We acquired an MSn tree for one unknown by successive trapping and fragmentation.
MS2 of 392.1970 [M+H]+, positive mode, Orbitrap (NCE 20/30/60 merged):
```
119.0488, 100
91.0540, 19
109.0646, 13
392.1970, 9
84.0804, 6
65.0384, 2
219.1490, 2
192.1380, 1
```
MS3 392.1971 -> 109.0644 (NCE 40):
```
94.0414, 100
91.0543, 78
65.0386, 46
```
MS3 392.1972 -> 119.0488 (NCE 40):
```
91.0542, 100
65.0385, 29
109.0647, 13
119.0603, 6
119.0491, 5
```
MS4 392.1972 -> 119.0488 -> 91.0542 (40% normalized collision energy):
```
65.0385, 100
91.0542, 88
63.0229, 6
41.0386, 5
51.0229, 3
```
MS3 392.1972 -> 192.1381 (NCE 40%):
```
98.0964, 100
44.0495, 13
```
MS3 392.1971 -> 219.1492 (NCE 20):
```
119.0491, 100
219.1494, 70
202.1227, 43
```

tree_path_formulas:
C23H26N3O3+ -(C16H17N3O2)-> C7H9O+
C23H26N3O3+ -(C15H19N3O2)-> C8H7O+ -(CO)-> C7H7+
C23H26N3O3+ -(C11H8N2O2)-> C12H18NO+
C23H26N3O3+ -(C10H7NO2)-> C13H19N2O+
FORMULA: C23H25N3O3
SMILES: Cc1ccc(C(=O)N2CCC(NC(=O)Cc3ccc4c(c3)NC(=O)C4)CC2)cc1
